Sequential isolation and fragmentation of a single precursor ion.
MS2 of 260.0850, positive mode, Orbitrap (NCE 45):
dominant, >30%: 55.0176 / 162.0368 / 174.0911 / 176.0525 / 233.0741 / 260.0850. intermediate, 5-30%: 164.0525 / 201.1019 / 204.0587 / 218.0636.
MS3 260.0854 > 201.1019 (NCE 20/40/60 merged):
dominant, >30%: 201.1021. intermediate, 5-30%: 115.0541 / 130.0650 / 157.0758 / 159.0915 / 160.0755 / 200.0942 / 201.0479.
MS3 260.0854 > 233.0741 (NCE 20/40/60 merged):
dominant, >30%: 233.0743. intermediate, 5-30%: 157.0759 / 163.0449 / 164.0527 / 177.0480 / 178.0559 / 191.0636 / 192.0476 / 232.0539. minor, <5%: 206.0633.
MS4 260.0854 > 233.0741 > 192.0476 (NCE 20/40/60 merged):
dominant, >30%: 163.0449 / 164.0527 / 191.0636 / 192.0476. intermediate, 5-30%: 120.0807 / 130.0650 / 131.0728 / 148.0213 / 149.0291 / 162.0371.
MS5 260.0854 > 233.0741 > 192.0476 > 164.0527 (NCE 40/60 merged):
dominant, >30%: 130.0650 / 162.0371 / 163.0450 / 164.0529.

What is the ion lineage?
C13H14N3OS+ -(CHNS)-> C12H13N2O+
C13H14N3OS+ -(CHN)-> C12H13N2OS+ -(C2H3N)-> C10H10NOS+ -(CO)-> C9H10NS+
What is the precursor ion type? [M+H]+. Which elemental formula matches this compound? C13H13N3OS. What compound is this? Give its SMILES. CN1C(=O)CCc2cc(-c3csc(N)n3)ccc21.
